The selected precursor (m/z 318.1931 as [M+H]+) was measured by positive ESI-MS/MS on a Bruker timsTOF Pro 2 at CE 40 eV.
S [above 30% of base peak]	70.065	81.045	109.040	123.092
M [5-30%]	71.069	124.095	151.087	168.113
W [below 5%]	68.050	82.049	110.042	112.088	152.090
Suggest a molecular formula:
C16H23N5O2
What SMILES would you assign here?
CCc1nc(C2CCCN2C(=O)Cc2ccn(C(C)C)n2)no1
